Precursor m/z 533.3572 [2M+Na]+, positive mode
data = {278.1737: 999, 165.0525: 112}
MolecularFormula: C14H25NO3. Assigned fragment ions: 278.1737 C14H25NNaO3+; 165.0525 C7H10NaO3+. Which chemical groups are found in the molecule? carboxylic acid, amide, piperidine. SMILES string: CC1CCCN(C(=O)CC(C)(C)CC(=O)O)C1C. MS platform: Bruker timsTOF Pro 2. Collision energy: stepped 20/40/60 eV. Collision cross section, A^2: 241.1.
